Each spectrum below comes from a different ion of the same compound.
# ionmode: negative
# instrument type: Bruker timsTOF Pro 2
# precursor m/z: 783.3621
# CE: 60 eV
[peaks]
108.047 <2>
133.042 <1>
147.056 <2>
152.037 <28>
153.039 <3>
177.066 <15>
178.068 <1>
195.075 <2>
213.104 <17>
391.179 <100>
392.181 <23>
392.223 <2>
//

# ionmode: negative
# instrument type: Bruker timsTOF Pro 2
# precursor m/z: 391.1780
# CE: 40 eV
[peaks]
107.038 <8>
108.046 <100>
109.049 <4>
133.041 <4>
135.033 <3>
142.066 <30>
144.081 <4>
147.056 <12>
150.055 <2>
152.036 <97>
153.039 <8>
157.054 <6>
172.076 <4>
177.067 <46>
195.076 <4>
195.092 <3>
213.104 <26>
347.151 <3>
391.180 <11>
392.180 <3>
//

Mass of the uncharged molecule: 392.1847 from 783.3621 as [2M-H]-, 392.1853 from 391.1780 as [M-H]-.
What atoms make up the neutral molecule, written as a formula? C22H24N4O3. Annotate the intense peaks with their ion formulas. from the [2M-H]- precursor, 391.179 C22H23N4O3-; 213.104 C13H13N2O-; 177.066 C9H9N2O2-. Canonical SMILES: c1(C)c(C2COCCN2C(=O)c2c[nH]c(C)cc2=O)c(C)nn1-c1ccccc1.
